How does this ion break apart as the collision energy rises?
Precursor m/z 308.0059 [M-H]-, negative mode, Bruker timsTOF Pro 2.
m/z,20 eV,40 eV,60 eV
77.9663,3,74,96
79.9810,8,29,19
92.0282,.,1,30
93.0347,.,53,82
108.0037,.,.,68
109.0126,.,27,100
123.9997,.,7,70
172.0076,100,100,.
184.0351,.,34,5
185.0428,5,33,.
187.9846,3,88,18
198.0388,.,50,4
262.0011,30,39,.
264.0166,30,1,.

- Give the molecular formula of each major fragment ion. 264.0166 C12H10NO2S2-, 262.0011 C12H8NO2S2-, 187.9846 C6H6NO2S2-, 185.0428 C12H9S-, 184.0351 C12H8S-, 123.9997 C6H4OS-, 109.0126 C6H5S-, 108.0037 C6H4S-
- So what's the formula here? C13H11NO4S2
- Proper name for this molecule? 2-[(4-sulfamoylphenyl)sulfanyl]benzoic acid
- Elucidated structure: NS(=O)(=O)c1ccc(Sc2ccccc2C(=O)O)cc1
